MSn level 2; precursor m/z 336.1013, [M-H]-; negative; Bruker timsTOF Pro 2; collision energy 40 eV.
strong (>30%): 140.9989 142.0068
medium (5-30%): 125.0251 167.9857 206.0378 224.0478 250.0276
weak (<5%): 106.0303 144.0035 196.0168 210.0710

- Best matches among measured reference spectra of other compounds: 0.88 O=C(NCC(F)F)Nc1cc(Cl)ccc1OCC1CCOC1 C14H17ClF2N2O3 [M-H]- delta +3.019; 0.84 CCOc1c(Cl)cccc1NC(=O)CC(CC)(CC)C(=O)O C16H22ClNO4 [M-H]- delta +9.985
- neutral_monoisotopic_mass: 337.1081
- Possible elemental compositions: C9H20N7O3PS (-0.1 ppm), C10H19F4N3O3S (+0.7 ppm), C17H20ClNO4 (+1.5 ppm), C13H18F3N3O2S (+4.1 ppm); 69 CHNOPSFCl formulas within 10 ppm
- So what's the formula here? C17H20ClNO4
- Fragmentation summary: 206.0378 C11H9ClNO-, 167.9857 C7H3ClNO2-, 142.0068 C6H5ClNO-
- Proposed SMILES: O=C(O)C1CC(C(=O)Nc2cc(Cl)ccc2OC2CCCC2)C1
